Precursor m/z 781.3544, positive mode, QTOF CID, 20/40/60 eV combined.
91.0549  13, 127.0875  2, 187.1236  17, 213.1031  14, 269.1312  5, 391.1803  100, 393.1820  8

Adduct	[2M+H]+
Formula	C19H26N4O3S
Name	1-benzyl-5-ethyl-N-{[(2R)-1-methanesulfonylpyrrolidin-2-yl]methyl}-1H-pyrazole-4-carboxamide
Smiles	CCc1c(C(=O)NCC2CCCN2S(C)(=O)=O)cnn1Cc1ccccc1
